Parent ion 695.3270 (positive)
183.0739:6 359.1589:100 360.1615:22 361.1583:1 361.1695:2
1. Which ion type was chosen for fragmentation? [2M+Na]+
2. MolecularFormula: C17H24N2O5
3. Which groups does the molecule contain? amide; carbamate; benzene ring
4. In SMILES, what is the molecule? CC(C)(NC(=O)CCNC(=O)OCC)c1ccc2c(c1)OCCO2
5. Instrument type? Bruker timsTOF Pro 2
6. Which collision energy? 40 eV
7. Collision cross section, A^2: 247.0
